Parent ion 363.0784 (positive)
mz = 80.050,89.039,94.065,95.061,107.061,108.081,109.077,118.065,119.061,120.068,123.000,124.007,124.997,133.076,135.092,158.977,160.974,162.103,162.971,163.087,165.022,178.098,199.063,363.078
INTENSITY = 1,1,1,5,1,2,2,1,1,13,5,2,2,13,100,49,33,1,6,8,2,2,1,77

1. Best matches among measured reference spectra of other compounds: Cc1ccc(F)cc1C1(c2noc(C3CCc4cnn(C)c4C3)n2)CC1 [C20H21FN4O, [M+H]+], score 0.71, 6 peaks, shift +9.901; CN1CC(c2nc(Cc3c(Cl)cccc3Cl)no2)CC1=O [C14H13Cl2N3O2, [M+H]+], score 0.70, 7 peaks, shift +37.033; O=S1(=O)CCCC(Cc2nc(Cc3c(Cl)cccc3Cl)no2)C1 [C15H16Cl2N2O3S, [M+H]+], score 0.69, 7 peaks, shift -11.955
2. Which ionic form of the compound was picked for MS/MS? [M+H]+
3. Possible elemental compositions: C22H15ClO3 (+0.4 ppm), C19H16ClFO4 (-2.7 ppm), C17H16Cl2N4O (+2.8 ppm), C11H10F4N8S (+7.2 ppm), C15H14N4O5S (+7.3 ppm); 144 CHNOPSFCl formulas within 10 ppm
4. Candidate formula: C17H16Cl2N4O
5. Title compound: 3-[(2,4-dichlorophenyl)methyl]-5-{2-methyl-5H,6H,7H,8H-imidazo[1,2-a]pyridin-7-yl}-1,2,4-oxadiazole
6. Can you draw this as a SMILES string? c1(C)cn2c(n1)CC(c1nc(Cc3ccc(Cl)cc3Cl)no1)CC2
7. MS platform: Bruker timsTOF Pro 2
8. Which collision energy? stepped 20/40/60 eV
9. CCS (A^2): 174.1
